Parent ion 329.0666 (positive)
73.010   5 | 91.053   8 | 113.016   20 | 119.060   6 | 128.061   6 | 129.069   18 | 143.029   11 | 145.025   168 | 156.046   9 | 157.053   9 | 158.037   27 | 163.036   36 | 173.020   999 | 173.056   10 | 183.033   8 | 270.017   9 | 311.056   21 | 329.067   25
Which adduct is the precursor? [M+H]+. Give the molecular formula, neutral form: C13H11F3N4OS. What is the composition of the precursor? C13H12F3N4OS+. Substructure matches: amide; thioether; benzene ring; trifluoromethyl. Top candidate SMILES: O=C(Nc1nnc2n1CCCS2)c1cccc(C(F)(F)F)c1. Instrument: Orbitrap ID-X. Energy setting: NCE 60.
